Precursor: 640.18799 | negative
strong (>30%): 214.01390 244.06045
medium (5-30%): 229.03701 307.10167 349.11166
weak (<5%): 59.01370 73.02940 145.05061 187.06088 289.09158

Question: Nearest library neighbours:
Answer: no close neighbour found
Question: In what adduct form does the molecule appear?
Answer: [M+HCOO]-
Question: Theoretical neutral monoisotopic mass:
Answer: 595.1901
Question: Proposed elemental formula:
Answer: C27H33NO14
Question: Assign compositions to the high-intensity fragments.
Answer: 289.09158 C12H17O8-; 244.06045 C13H10NO4-; 59.01370 C2H3O2-
Question: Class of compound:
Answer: Organooxygen compounds / Carbohydrates and carbohydrate conjugates
Question: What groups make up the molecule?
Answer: ester; alcohol; methoxy; glycoside; benzene ring; pyridine; furan
Question: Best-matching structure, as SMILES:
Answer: COc1c2ccoc2nc2c(OC)c(OC3OC(C)C(O)C(OC4OC(CO)C(O)C(O)C4O)C3OC(C)=O)ccc12
Question: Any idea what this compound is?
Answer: Haplosidine
Question: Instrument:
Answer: Orbitrap ID-X
Question: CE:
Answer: merged NCE 15/20/60
